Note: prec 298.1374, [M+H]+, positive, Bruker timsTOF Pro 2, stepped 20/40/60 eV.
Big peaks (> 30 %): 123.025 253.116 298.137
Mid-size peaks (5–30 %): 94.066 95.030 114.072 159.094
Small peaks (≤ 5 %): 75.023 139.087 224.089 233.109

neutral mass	297.1289
formula	C14H17F2N3O2
smiles	NC(=O)CN1CC(F)CC1CNC(=O)c1ccccc1F
